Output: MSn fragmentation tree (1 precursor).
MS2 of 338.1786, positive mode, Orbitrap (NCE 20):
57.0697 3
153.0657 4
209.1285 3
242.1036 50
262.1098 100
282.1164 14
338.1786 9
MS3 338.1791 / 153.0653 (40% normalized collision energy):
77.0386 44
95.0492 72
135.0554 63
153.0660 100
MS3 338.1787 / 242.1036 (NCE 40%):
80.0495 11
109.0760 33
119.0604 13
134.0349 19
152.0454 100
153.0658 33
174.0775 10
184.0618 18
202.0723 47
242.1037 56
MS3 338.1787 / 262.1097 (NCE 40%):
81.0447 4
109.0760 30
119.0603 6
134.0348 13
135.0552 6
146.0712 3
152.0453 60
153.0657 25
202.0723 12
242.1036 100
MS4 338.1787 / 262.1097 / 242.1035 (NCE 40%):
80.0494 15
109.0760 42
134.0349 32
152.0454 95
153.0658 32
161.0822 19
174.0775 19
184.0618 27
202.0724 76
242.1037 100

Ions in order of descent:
C16H22F2N5O+, minus C4H10F2 gives C12H12N5O+
C16H22F2N5O+, minus C4H9F gives C12H13FN5O+, minus FH gives C12H12N5O+
1. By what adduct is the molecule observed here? [M+H]+
2. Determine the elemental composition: C16H21F2N5O
3. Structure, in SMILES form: Cc1[nH]nc(C(F)F)c1NC(=O)c1cc(C2CC2)n(C(C)(C)C)n1
